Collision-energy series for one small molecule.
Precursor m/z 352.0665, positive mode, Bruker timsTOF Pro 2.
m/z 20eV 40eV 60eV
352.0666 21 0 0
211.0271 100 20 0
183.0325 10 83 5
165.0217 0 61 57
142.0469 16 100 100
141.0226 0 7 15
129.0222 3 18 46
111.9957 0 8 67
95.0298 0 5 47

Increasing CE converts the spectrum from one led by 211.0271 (C9H8ClN2O2+) to one led by 142.0469 (C7H6F2N+).
Question: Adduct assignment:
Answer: [M+H]+
Question: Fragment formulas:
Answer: 211.0271 C9H8ClN2O2+, 183.0325 C8H8ClN2O+, 165.0217 C8H6ClN2+, 142.0469 C7H6F2N+
Question: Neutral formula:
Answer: C16H12ClF2N3O2
Question: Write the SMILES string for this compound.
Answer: O=C(Nc1ccc(Cl)cn1)C1CC(=O)N(c2ccc(F)cc2F)C1
